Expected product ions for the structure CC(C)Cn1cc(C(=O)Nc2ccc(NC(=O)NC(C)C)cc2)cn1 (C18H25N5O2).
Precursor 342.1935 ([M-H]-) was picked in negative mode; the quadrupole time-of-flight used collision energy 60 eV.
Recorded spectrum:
[(67.0322,5) / (105.0475,100) / (107.0620,57) / (123.0926,78) / (133.0418,77) / (134.0400,9) / (135.0570,8) / (157.0651,4) / (172.0510,5) / (192.1136,12)]
CCS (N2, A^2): 201.4
